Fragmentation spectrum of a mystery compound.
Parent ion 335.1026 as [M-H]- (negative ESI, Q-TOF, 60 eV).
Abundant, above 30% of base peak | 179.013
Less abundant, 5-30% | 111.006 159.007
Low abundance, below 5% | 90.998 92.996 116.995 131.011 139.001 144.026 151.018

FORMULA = C14H16F4N2O3
SMILES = CC(NC(=O)COc1ccc(F)c(C(F)(F)F)c1)C(=O)N(C)C
NAME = 2-{2-[4-fluoro-3-(trifluoromethyl)phenoxy]acetamido}-N,N-dimethylpropanamide
